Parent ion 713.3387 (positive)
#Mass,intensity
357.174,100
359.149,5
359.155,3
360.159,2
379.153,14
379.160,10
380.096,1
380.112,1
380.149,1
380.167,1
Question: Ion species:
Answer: [2M+H]+
Question: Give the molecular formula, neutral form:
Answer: C19H21FN4O2
Question: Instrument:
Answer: Bruker timsTOF Pro 2
Question: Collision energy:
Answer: 20 eV
Question: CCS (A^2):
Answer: 251.3
